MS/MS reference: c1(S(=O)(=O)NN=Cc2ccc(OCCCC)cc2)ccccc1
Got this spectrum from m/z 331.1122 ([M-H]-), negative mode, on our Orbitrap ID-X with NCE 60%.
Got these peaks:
	mz:63.962 ab:999 = O2S-
	mz:141.001 ab:955
	mz:93.034 ab:185 = C6H5O-
